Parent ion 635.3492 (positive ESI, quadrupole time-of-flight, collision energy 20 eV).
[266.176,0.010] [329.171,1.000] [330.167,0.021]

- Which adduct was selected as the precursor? [2M+Na]+
- How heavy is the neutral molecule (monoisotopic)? 306.1804
- Provide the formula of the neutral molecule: C14H22N6O2
